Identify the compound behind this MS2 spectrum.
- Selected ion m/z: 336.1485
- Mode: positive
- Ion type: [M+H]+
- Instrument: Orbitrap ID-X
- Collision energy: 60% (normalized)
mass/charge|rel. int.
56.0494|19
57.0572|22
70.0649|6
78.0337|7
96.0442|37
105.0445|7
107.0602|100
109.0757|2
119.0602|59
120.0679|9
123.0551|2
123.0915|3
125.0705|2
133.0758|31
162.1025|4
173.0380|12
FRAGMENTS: 133.0758 C8H9N2+; 119.0602 C7H7N2+; 107.0602 C6H7N2+
FORMULA: C15H21N5O2S
RDBE: 8
GROUPS: aniline nitrogen, sulfonamide, pyridine, pyrazole
SMILES: Cc1nn(C)c(C)c1S(=O)(=O)N(C)C1CN(c2ccccn2)C1
